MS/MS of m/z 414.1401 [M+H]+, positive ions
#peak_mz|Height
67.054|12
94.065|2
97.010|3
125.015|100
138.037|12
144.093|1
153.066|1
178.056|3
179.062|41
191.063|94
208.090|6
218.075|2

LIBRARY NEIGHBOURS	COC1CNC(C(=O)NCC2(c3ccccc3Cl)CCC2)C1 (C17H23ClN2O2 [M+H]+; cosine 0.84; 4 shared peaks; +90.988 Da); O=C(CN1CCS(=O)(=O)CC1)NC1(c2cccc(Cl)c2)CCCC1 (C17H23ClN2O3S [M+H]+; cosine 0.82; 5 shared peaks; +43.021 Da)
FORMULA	C22H24ClN3OS
FRAGMENTS	208.090 C10H14N3S+; 191.063 C10H11N2S+; 179.062 C11H12Cl+; 125.015 C7H6Cl+; 67.054 C5H7+
SMILES	Cn1cc(-c2cccs2)nc1CCNC(=O)C1(c2ccc(Cl)cc2)CCCC1
INSTRUMENT	Orbitrap ID-X
COLLISION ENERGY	NCE 60
